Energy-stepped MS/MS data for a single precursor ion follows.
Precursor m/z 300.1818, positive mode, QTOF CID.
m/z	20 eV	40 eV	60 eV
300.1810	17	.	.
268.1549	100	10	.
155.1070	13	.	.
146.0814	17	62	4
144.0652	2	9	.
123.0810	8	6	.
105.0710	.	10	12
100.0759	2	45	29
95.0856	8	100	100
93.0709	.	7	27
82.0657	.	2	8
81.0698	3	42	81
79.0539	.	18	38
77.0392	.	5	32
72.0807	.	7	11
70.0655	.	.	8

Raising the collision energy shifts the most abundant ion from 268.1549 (C14H22NO4+) to 95.0856 (C7H11+).
{"adduct": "[M+H]+", "formula": "C15H25NO5", "smiles": "COC1CCCC(CC(=O)N2CC(C)OC(C(=O)O)C2)C1", "name": "rac-(2R,6R)-4-[2-(3-methoxycyclohexyl)acetyl]-6-methylmorpholine-2-carboxylic acid"}
